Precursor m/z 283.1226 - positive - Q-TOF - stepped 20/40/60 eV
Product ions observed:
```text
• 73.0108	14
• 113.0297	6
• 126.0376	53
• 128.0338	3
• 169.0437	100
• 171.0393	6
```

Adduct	[M+H]+
Neutral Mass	282.1150
Precursor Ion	C12H19N4O2S+
Fragments	169.0437 C7H9N2OS+; 126.0376 C6H8NS+; 113.0297 C5H7NS+
Formula	C12H18N4O2S
Rdbe	6
Smiles	CCN1CN(C(=O)NCCc2ncc(C)s2)CC1=O
